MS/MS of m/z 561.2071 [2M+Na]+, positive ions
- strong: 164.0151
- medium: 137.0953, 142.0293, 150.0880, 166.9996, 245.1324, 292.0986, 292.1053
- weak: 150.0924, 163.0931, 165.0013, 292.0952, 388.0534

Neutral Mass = 269.1086
Formula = C13H19NO3S
Fragments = 292.0986 C13H19NNaO3S+; 164.0151 C6H7NNaOS+; 150.0880 C7H13NNaO+
Smiles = Cc1ccsc1C(=O)NC(C)(C)C(C)(C)C(=O)O
Instrument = Bruker timsTOF Pro 2
Collision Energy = 60 eV
Ccs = 227.7
